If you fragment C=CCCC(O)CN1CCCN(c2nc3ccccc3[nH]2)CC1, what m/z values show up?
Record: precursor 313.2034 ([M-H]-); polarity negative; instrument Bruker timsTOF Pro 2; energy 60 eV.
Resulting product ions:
#1 117.047,423
#2 131.048,234
#3 132.058,999
#4 142.041,204
#5 144.056,597
#6 156.055,23
#7 157.064,26
#8 158.072,692
#9 183.069,50
Ion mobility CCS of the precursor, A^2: 175.2
